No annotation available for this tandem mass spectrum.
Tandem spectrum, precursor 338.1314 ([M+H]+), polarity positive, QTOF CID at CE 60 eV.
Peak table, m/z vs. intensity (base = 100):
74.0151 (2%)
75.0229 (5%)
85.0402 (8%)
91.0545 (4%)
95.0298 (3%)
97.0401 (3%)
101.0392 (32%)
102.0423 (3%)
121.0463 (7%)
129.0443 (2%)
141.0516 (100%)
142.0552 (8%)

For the [M+H]+ case the neutral comes to 338.1314 - 1.0073 = 337.1241 Da.
Entry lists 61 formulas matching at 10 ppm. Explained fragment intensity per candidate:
C16H17F2N3O3 +1.0 ppm, 100%
C19H16FN3O2 +4.4 ppm, 100%
C16H20FN3O2S -5.6 ppm, 100%
C11H20FN5O4S +6.3 ppm, 100%
Equal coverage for C16H17F2N3O3 and C19H16FN3O2 in the MS/MS; the formula we report is C16H17F2N3O3 (+1.0 ppm, RDBE 9).
Major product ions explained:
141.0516 C8H7F2+, loss of C8H11N3O3
97.0401 C4H5N2O+, loss of C12H13F2NO2
91.0545 C7H7+, loss of C9H11F2N3O3; benzyl/tropylium
85.0402 C3H5N2O+, loss of C13H13F2NO2
Interpreted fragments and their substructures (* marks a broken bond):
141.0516 *Cc1cc(F)c(C)cc1F
97.0401 *C(*)Oc1cn[nH]c1
85.0402 *Oc1cn[nH]c1
What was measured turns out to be Cc1cc(F)c(CC(=O)NC2COCC2Oc2cn[nH]c2)cc1F, i.e. C16H17F2N3O3.
